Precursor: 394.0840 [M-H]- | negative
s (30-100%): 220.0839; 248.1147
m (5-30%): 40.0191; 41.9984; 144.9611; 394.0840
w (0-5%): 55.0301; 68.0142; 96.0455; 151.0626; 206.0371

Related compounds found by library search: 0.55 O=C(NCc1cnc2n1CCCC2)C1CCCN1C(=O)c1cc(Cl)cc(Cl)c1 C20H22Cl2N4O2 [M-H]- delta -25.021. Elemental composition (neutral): C17H19Cl2N5O2. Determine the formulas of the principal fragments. 248.1147 C11H14N5O2-; 220.0839 C9H10N5O2-; 144.9611 C6H3Cl2-; 41.9984 CNO-; 40.0191 C2H2N-. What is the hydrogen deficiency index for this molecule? 10. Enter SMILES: Cc1nnc(CNC(=O)C2CCCN2C(=O)c2cc(Cl)ccc2Cl)n1C. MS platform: Orbitrap ID-X, MSn scans merged into one pseudo-MS2. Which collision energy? merged NCE 15/20/30/40/60.
